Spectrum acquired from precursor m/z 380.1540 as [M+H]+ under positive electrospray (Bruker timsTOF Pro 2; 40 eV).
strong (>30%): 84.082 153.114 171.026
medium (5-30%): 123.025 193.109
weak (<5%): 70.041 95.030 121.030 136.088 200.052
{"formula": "C17H19F2N5O3", "precursor_ion": "C17H20F2N5O3+", "fragments": "171.026 C8H5F2O2+, 84.082 C5H10N+, 70.041 C2H4N3+", "smiles": "O=C(NCC(=O)N1CCCCC1c1nc[nH]n1)c1ccccc1OC(F)F", "name": "2-(difluoromethoxy)-N-{2-oxo-2-[2-(1H-1,2,4-triazol-3-yl)piperidin-1-yl]ethyl}benzamide"}
